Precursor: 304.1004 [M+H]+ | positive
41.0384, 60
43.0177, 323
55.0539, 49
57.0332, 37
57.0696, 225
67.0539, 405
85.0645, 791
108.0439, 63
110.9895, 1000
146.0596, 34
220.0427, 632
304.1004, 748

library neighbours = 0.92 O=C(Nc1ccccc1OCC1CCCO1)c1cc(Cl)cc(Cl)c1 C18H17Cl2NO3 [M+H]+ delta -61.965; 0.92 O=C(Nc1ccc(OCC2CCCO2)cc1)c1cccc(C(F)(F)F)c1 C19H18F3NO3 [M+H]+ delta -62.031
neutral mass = 303.0929
candidate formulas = C7H19FN5O3PS (+0.3 ppm), C16H17NO3S (+0.7 ppm), C10H18N5O2PS (+4.1 ppm); 23 CHNOPSFCl formulas within 5 ppm
formula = C16H17NO3S
fragments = 220.0427 C11H10NO2S+, 110.9895 C5H3OS+, 108.0439 C6H6NO+, 85.0645 C5H9O+, 67.0539 C5H7+, 57.0696 C4H9+, 43.0177 C2H3O+, 41.0384 C3H5+
smiles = O=C(Nc1ccc(OCC2CCCO2)cc1)c1cccs1
instrument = Orbitrap ID-X
collision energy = merged NCE 20/30/60
